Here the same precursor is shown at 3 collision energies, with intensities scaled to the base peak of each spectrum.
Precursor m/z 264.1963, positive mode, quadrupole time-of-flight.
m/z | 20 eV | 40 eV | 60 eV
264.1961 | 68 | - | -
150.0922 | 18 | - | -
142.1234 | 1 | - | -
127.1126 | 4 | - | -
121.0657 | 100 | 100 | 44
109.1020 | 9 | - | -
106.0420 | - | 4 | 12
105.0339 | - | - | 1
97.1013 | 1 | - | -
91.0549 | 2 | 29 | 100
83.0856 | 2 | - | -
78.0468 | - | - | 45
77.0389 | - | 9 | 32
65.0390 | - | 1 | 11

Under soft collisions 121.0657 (C8H9O+) leads; under hard collisions 91.0549 (C7H7+) leads.
1. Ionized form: [M+H]+
2. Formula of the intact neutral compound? C16H25NO2
3. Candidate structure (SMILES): O(C)c1cccc(CNCC2CCOC2C(C)C)c1
